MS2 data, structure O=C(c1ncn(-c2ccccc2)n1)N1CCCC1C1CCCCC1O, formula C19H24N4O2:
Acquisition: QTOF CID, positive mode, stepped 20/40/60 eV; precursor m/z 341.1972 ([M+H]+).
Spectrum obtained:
peaks <- data.frame(x = c(77.039, 79.054, 93.070, 107.086, 117.045, 135.117, 172.051, 189.078, 190.069, 241.109, 323.187, 341.197),
  y = c(6, 3, 6, 3, 7, 7, 100, 32, 6, 17, 69, 28),
  annotation = c("C6H5+", "C6H7+", "C7H9+", "C8H11+", NA, "C10H15+", "C9H6N3O+", "C9H9N4O+", NA, "C13H13N4O+", "C19H23N4O+", "C19H25N4O2+"))
Ion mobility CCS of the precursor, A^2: 183.8
